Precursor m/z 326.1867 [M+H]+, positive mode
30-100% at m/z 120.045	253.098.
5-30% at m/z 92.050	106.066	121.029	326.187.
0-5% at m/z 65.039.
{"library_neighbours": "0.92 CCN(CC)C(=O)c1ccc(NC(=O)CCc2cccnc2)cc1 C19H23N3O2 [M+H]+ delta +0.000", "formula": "C19H23N3O2", "smiles": "CCN(CC)C(=O)c1ccc(NC(=O)CCc2ccncc2)cc1", "instrument": "Bruker timsTOF Pro 2", "collision_energy": "20/40/60 eV combined", "ccs": "172.0"}
